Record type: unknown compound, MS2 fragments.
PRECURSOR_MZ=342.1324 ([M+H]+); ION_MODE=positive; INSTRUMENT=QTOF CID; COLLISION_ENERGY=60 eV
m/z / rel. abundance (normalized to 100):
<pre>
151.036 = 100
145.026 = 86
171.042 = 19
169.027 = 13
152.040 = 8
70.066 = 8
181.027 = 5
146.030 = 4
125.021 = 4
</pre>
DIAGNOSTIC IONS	70.066 = pyrrolinium (proline/pyrrolidine immonium)
FORMULA	C17H18F3NO3
RDBE	8
GROUPS	ester; amide; benzene ring; pyrrolidine; aryl fluoride
SMILES	CCOC(=O)C1CCCN1C(=O)C1CC1c1cc(F)c(F)c(F)c1
